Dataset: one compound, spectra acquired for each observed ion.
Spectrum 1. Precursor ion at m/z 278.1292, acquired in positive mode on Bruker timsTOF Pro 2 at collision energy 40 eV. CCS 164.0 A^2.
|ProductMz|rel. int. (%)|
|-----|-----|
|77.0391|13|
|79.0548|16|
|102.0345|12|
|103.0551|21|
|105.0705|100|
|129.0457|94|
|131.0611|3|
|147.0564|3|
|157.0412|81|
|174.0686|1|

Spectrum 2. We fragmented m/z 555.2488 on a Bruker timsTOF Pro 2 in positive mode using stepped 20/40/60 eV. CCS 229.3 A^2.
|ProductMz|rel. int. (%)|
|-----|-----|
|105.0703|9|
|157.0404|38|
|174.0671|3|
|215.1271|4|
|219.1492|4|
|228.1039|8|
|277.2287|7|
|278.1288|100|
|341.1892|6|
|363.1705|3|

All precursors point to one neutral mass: 277.1219 from 278.1292 as [M+H]+; 277.1208 from 555.2488 as [2M+H]+.
Question: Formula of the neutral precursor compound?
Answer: C17H15N3O
Question: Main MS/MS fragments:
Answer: from the [M+H]+ precursor, 157.0412 C9H5N2O+, 129.0457 C8H5N2+, 105.0705 C8H9+, 103.0551 C8H7+, 79.0548 C6H7+
Question: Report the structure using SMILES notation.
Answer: O=C(NCCc1ccccc1)c1ccc2nccnc2c1
